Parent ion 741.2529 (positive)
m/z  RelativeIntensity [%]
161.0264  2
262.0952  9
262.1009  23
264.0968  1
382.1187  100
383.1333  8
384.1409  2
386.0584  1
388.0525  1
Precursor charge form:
[2M+Na]+
Suggest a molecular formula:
C18H21N3O3S
Identify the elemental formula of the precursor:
C36H42N6NaO6S2+
Tentative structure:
n1c(C)csc1C(C)NC(=O)C1CCCN1C(=O)c1ccccc1O
MS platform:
Bruker timsTOF Pro 2
Which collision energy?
40 eV
Collision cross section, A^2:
257.1
